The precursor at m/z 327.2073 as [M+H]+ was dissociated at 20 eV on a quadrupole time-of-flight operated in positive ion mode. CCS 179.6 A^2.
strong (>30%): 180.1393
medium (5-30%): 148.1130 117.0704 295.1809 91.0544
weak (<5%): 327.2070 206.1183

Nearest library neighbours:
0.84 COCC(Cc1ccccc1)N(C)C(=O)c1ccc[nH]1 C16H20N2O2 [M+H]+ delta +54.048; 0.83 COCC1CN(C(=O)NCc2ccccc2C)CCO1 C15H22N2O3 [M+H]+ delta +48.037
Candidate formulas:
C20H26N2O2 (+1.8 ppm), C10H24F2N8O2 (+3.1 ppm), C12H30N4O4S (+3.8 ppm); 26 CHNOPSFCl formulas within 10 ppm
MolecularFormula:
C20H26N2O2
Fragment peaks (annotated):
180.1393 C11H18NO+; 148.1130 C10H14N+; 117.0704 C9H9+
Structural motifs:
methoxy, urea, benzene ring
SMILES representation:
COCC(Cc1ccccc1)N(C)C(=O)NCc1cccc(C)c1
